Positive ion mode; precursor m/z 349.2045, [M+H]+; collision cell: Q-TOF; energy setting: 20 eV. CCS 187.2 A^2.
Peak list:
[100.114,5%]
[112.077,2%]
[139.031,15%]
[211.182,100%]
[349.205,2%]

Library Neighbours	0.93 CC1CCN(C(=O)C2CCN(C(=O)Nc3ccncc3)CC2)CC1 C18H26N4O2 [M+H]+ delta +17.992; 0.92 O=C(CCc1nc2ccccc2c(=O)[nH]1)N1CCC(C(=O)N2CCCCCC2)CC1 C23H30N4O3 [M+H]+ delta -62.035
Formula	C18H25FN4O2
Fragments	211.182 C12H23N2O+, 139.031 C6H4FN2O+, 100.114 C6H14N+
Rdbe	8
Groups	amide; urea; pyridine; piperidine; aryl fluoride
Smiles	CC1CCN(C(=O)C2CCN(C(=O)Nc3ccncc3F)CC2)CC1
